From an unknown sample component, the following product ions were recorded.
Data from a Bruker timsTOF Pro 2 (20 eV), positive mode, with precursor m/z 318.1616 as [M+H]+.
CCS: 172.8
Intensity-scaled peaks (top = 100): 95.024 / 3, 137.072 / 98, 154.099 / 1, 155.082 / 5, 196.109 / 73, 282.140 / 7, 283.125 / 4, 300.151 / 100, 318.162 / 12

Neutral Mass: 317.1540
Precursor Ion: C17H21FN3O2+
Fragments: 300.151 C17H19FN3O+; 282.140 C17H17FN3+; 196.109 C9H14N3O2+
Neutral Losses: H2O (water) to 300.151; H4O2 (two waters) to 282.140
Formula: C17H20FN3O2
Rdbe: 9
Groups: amide; alcohol; benzene ring; pyrrolidine; imidazole; aryl fluoride
Name: 5-(4-fluorophenyl)-1-[1-(propan-2-yl)-1H-imidazole-4-carbonyl]pyrrolidin-3-ol
Smiles: CC(C)n1cnc(C(=O)N2CC(O)CC2c2ccc(F)cc2)c1
